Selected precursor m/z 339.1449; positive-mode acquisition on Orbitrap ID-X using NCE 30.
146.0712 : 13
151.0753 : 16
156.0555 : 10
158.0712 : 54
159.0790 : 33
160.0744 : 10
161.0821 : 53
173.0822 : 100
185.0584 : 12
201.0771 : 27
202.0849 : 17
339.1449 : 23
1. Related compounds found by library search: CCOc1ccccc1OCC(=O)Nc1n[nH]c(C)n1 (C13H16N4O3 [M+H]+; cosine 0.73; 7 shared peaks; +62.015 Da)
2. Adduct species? [M+H]+
3. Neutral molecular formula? C18H18N4O3
4. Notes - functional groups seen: amide; benzene ring
5. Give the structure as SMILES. CCOc1ccccc1OCC(=O)NN=C1N=C(N)c2ccccc21
